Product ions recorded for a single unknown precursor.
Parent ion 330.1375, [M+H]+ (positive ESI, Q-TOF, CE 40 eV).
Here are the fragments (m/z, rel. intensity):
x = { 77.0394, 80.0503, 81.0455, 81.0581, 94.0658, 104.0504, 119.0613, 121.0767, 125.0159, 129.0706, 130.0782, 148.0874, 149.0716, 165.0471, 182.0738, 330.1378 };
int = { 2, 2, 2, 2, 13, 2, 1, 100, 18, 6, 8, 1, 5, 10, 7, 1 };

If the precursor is [M+H]+, then M = 330.1375 - 1.0073 = 329.1302 Da.
Accurate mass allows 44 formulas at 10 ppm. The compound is C18H20ClN3O (+2.2 ppm, 10 rings plus double bonds).
Product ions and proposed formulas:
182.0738 C10H13ClN+, loss of C8H8N2O
165.0471 C10H10Cl+, loss of C8H11N3O
149.0716 C8H9N2O+, loss of C10H12ClN
130.0782 C10H10+, loss of C8H11ClN3O
129.0706 C10H9+, loss of C8H12ClN3O
125.0159 C7H6Cl+, loss of C11H15N3O; chlorobenzyl
121.0767 C7H9N2+, loss of C11H12ClNO
94.0658 C6H8N+, loss of C12H13ClN2O
Observed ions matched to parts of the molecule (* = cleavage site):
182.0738 *N1CC(Cc2ccccc2Cl)C1
165.0471 *CC(C*)Cc1ccccc1Cl
149.0716 *C(=O)C1CCc2[nH]ncc2C1
125.0159 *Cc1ccccc1Cl
The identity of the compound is O=C(C1CCc2[nH]ncc2C1)N1CC(Cc2ccccc2Cl)C1, formula C18H20ClN3O.
